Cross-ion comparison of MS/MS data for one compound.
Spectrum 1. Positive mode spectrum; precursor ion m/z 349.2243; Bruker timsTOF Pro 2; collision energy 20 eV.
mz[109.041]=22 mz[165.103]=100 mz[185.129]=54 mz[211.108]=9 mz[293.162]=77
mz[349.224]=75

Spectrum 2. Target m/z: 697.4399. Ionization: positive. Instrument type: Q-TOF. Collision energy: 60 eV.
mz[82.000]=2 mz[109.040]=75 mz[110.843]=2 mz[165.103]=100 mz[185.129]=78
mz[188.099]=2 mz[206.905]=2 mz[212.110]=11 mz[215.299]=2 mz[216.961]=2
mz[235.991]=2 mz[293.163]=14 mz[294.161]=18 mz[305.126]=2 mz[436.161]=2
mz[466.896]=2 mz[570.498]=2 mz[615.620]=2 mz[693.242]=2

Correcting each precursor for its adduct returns 348.2170 from 349.2243 as [M+H]+, 348.2163 from 697.4399 as [2M+H]+.
formula: C18H28N4O3
fragments: from the [M+H]+ precursor, 293.162 C14H21N4O3+, 211.108 C10H15N2O3+, 185.129 C9H17N2O2+, 165.103 C9H13N2O+, 109.041 C5H5N2O+
smiles: CC(=O)N1CCOC2CCN(C(=O)c3cn(C(C)(C)C)nc3C)CC21
